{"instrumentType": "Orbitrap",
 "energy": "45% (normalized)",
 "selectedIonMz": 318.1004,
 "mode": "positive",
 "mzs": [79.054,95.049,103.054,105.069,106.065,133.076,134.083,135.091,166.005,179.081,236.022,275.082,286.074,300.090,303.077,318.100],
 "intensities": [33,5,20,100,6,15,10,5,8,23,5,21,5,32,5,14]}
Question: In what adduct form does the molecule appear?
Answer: [M+H]+
Question: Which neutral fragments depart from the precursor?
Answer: H2O (water) to 300.090
Question: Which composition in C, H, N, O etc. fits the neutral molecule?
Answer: C16H16ClN3O2
Question: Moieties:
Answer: amide; methoxy; benzene ring; aryl chloride
Question: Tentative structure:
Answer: COc1ccc(Cl)cc1NC(=O)c1cc2c(nn1)CCCC2
